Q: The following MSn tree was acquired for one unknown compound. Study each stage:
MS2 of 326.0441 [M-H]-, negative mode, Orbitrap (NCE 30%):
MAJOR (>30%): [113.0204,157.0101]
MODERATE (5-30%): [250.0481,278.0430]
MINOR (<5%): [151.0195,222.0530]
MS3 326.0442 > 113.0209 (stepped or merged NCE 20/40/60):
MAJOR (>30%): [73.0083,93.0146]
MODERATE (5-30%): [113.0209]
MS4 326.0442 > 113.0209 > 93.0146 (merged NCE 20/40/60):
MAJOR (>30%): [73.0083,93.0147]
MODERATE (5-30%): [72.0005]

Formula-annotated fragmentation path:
C15H8F4NO3- -(C9H5F2NO3)-> C6H3F2- -(FH)-> C6H2F-
1. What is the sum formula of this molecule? C15H9F4NO3
2. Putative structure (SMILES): O=C(COC(=O)c1ccc(F)cc1F)Nc1cc(F)cc(F)c1
